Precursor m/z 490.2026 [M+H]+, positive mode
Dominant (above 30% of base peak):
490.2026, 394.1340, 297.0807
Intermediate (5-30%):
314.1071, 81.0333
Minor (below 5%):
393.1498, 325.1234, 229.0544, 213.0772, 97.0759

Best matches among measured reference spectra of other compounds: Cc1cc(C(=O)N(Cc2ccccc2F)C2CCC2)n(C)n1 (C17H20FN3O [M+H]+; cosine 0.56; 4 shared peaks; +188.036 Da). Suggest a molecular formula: C25H27N7O2S. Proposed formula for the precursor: C25H28N7O2S+. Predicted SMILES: CCC(Sc1nc2ccccc2c2nc(CCn3nc(C)cc3C)nn12)C(=O)NCc1ccco1. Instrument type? Orbitrap ID-X. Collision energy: NCE 20%.
